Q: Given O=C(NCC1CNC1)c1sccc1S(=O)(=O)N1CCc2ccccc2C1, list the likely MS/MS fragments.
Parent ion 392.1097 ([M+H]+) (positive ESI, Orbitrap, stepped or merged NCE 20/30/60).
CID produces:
strong (>30%): 132.0807 134.0961 259.0206
medium (5-30%): 56.0495 70.0652 84.0807 105.0700 117.0703 130.0654 133.0841 174.9525 189.9635 201.9634 229.9943 245.0061 260.0197 288.0480 306.0257 317.0527
